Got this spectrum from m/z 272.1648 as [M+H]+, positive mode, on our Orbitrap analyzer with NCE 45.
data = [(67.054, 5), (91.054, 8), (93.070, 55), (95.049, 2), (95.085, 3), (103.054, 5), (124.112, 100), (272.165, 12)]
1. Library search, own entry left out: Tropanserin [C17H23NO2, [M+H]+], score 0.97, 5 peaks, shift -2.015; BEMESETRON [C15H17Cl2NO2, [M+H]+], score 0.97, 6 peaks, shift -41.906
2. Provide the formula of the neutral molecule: C17H21NO2
3. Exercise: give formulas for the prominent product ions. 124.112 C8H14N+; 93.070 C7H9+; 91.054 C7H7+
4. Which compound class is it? Alkaloids and derivatives > Tropane alkaloids
5. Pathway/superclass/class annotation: Alkaloids / Ornithine alkaloids
6. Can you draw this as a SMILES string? C=C(C(=O)OC1CC2CCC(C1)N2C)c1ccccc1
7. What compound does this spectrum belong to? Atropamine (Apoatropin)
8. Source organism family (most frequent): Solanaceae
